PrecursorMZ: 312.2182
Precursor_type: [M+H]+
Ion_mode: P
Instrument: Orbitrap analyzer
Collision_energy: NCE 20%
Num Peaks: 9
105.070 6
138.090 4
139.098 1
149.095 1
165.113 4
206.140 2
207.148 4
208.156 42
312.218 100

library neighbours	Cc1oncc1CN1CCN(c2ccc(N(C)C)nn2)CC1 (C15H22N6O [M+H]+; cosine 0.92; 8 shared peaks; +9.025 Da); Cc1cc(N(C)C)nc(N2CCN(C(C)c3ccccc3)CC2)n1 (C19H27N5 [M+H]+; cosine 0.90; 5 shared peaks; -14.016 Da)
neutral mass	311.2110
formula	C18H25N5
precursor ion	C18H26N5+
name	N,N-dimethyl-6-[4-(1-phenylethyl)piperazin-1-yl]pyridazin-3-amine
smiles	c1ccccc1C(C)N1CCN(c2ccc(N(C)C)nn2)CC1
